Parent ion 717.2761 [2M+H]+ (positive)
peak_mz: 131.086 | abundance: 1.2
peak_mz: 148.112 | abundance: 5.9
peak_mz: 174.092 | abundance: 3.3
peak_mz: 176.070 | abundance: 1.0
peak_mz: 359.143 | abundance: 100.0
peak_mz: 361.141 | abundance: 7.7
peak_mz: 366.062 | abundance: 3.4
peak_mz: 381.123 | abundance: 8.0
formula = C19H22N2O3S
groups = sulfone; urea; benzene ring; pyrrolidine
smiles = CS(=O)(=O)c1ccc(CNC(=O)N2CCC(c3ccccc3)C2)cc1
instrument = Bruker timsTOF Pro 2
collision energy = 40 eV
ccs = 259.3
